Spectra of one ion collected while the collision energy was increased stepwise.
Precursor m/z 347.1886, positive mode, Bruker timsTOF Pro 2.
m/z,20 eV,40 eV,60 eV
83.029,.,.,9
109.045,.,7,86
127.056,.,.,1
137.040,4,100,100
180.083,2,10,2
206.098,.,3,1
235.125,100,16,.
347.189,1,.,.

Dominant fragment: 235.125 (C13H16FN2O+) at low energy, 137.040 (C8H6FO+) at high energy.
Question: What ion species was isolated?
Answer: [M+H]+
Question: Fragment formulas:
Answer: 235.125 C13H16FN2O+; 180.083 C10H11FNO+; 137.040 C8H6FO+; 109.045 C7H6F+
Question: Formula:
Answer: C18H23FN4O2
Question: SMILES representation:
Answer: CCCc1noc(CN2CCN(C(=O)c3ccc(C)c(F)c3)CC2)n1
